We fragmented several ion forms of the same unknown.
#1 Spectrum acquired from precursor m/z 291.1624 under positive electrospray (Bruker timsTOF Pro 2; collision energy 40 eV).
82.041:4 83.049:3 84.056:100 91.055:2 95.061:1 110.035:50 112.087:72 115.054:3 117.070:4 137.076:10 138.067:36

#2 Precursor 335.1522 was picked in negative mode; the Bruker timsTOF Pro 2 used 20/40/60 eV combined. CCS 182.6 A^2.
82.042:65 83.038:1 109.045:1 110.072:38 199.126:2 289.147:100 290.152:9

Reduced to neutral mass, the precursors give 290.1551 from 291.1624 as [M+H]+, 290.1540 from 335.1522 as [M+HCOO]-.
{"formula": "C15H19FN4O", "fragments": "from the [M+H]+ precursor, 138.067 C6H8N3O+; 137.076 C9H10F+; 112.087 C5H10N3+; 110.035 C4H4N3O+; 84.056 C3H6N3+", "smiles": "CCn1nccc1NC(=O)NC(C)c1ccc(C)c(F)c1"}
